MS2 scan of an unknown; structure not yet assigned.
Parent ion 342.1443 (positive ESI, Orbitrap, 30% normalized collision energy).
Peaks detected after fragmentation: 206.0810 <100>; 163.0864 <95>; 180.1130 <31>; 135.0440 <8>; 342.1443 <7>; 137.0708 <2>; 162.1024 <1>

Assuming [M+H]+, subtracting the adduct gives 342.1443 - 1.0073 = 341.1370 Da for the neutral.
28 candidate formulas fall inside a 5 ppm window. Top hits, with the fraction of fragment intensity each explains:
C13H20ClN7O2 +0.9 ppm, 100%
C12H20N7O3P +1.5 ppm, 100%
C18H19N3O4 -1.6 ppm, 100%
C11H16FN9O3 +3.0 ppm, 100%
C15H20FN3O5 -4.9 ppm, 100%
Tied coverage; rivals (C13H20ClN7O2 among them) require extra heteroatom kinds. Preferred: C18H19N3O4, -1.6 ppm, RDBE 11.
MS2 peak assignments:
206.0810 C11H12NO3+, loss of C7H8N2O
180.1130 C9H14N3O+, loss of C9H6O3
163.0864 C9H11N2O+, loss of C9H9NO3
135.0440 C8H7O2+, loss of C10H13N3O2; methylenedioxybenzyl or methoxybenzoyl
Structure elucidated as O=C(Cc1ccc2c(c1)OCO2)NCCn1nc2c(cc1=O)CCC2; its formula is C18H19N3O4.
